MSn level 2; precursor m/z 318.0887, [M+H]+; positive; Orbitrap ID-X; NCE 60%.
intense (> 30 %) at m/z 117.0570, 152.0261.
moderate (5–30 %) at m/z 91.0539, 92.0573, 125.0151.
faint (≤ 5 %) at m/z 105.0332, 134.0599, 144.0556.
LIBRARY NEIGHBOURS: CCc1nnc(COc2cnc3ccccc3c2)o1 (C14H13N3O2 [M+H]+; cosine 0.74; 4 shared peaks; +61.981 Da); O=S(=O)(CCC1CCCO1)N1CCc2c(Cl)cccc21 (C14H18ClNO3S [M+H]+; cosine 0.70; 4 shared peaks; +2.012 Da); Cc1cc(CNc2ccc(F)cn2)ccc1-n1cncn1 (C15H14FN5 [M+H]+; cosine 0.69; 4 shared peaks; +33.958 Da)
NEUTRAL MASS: 317.0819
CANDIDATE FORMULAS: C17H16ClNO3 (-1.4 ppm), C9H18Cl2FN5O2 (-2.3 ppm), C12H16ClF4NO2 (+2.7 ppm); 31 CHNOPSFCl formulas within 5 ppm
FORMULA: C17H16ClNO3
FRAGMENTS: 152.0261 C8H7ClN+; 125.0151 C7H6Cl+; 117.0570 C8H7N+; 91.0539 C7H7+
NAME: 2-(3-chloro-2-methylanilino)-4-oxo-4-phenylbutanoic acid
SMILES: Cc1c(Cl)cccc1NC(CC(=O)c1ccccc1)C(=O)O
